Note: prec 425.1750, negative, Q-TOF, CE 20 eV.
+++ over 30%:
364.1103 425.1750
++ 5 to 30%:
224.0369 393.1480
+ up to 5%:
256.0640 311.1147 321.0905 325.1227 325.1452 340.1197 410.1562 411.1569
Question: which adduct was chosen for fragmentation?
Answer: [M-H]-
Question: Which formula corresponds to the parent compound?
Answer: C20H30N2O6S
Question: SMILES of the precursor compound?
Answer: CCC(=O)NCc1cc(S(=O)(=O)N2CC(C)(C)OC3(CCOC3)C2)ccc1OC
